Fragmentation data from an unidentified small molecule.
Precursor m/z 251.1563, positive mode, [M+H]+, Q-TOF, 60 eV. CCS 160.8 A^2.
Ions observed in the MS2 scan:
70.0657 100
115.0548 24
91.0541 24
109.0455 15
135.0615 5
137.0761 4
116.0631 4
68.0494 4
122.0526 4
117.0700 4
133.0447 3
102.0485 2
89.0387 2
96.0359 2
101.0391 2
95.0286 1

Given [M+H]+, one obtains M = 251.1563 - 1.0073 = 250.1490 Da.
Of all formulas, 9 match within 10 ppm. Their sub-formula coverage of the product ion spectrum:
C16H23Cl +0.8 ppm, 15%
C14H19FN2O +3.5 ppm, 24%
C14H22N2S -5.4 ppm, 17%
C17H18N2 +8.1 ppm, 17%
C7H16F2N8 +9.7 ppm, 10%
Note: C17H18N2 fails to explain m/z 137.0761, but C14H19FN2O accounts for it as C9H10F+.
On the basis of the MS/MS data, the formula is C14H19FN2O (+3.5 ppm; 6 rings and double bonds).
Product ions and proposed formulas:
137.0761 C9H10F+, loss of C5H10N2O
135.0615 C9H8F+, loss of C5H12N2O
109.0455 C7H6F+, loss of C7H14N2O; fluorobenzyl
91.0541 C7H7+, loss of C7H13FN2O; benzyl/tropylium
70.0657 C4H8N+, loss of C10H12FNO; pyrrolinium (proline/pyrrolidine immonium)
Assign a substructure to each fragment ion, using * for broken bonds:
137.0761 *CCc1ccc(F)c(C)c1
135.0615 *CCc1ccc(F)c(C)c1
109.0455 *c1ccc(F)c(C)c1
91.0541 *c1ccc(*)c(C)c1
Pretty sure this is N-[2-(4-fluoro-3-methylphenyl)ethyl]pyrrolidine-2-carboxamide, C14H19FN2O, SMILES Cc1cc(CCNC(=O)C2CCCN2)ccc1F.
